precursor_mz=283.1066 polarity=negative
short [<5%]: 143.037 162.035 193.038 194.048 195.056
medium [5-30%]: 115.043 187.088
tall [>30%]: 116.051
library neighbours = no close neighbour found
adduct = [M-H]-
formula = C14H15F3N2O
fragments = 187.088 C11H11N2O-; 116.051 C8H6N-; 115.043 C8H5N-
smiles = CCN(CCC(F)(F)F)C(=O)c1cc2ccccc2[nH]1
instrument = Bruker timsTOF Pro 2
collision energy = 40 eV
ccs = 161.1
